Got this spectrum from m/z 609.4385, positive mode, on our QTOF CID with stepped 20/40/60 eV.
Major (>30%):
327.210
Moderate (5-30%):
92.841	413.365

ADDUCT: [2M+H]+
FORMULA: C18H28N2O2
